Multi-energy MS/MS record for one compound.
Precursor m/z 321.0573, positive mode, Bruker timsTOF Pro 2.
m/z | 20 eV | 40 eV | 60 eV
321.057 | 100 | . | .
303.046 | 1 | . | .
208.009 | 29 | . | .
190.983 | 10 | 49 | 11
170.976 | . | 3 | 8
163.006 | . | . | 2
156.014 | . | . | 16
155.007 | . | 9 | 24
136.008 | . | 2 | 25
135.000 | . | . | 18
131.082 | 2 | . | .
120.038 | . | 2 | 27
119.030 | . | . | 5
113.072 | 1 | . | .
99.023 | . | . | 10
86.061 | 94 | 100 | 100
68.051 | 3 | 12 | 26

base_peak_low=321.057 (C13H16Cl2FN2O2+); base_peak_high=86.061 (C4H8NO+)
{"adduct": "[M+H]+", "fragments": "208.009 C8H9Cl2FN+, 190.983 C8H6Cl2F+, 156.014 C8H6ClF+, 155.007 C8H5ClF+, 120.038 C8H5F+, 86.061 C4H8NO+, 68.051 C4H6N+", "formula": "C13H15Cl2FN2O2", "smiles": "CC(NC(=O)C1CC(O)CN1)c1c(Cl)ccc(F)c1Cl"}
